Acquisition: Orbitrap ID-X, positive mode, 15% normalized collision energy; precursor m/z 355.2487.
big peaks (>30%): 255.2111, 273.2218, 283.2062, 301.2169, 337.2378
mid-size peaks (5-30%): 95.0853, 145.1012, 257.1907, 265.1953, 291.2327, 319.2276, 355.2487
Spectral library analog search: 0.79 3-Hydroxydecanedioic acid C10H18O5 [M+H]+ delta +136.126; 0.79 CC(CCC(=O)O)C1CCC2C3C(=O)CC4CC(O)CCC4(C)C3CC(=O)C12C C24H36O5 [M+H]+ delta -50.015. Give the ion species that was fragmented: [M+H]+. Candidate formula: C20H34O5. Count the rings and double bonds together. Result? 4. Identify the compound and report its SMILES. CC1CCC2(CO)C(C(=O)O)=CCCC2C1(C)CCC(CO)CCO.
